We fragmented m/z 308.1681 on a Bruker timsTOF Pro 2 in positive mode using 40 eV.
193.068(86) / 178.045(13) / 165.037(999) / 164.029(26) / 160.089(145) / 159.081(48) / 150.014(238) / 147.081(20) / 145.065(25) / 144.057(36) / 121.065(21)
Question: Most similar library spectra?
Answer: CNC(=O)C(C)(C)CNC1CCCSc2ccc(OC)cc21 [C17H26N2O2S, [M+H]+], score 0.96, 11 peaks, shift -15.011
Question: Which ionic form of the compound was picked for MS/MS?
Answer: [M+H]+
Question: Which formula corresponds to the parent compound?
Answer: C17H25NO2S
Question: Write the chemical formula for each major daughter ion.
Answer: 165.037 C9H9OS+; 160.089 C11H12O+; 150.014 C8H6OS+
Question: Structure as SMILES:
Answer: COc1ccc2c(c1)C(NCC1(CCO)CC1)CCCS2
